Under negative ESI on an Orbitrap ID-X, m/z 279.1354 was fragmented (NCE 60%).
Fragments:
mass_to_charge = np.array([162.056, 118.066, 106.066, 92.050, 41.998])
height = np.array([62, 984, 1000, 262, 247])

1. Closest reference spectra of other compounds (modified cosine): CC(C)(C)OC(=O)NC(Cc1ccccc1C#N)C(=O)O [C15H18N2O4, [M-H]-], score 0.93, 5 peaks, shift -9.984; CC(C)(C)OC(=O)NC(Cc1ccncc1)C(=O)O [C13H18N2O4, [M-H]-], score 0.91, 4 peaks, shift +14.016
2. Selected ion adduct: [M-H]-
3. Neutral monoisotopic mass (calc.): 280.1423
4. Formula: C14H20N2O4
5. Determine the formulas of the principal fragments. 162.056 C9H8NO2-; 118.066 C8H8N-; 106.066 C7H8N-; 92.050 C6H6N-; 41.998 CNO-
6. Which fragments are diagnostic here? 41.998 = cyanate
7. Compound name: (S)-2-((tert-Butoxycarbonyl)amino)-3-(2-methylpyridin-4-yl)propanoic acid
8. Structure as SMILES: O=C(O)C(Cc1ccnc(C)c1)NC(=O)OC(C)(C)C
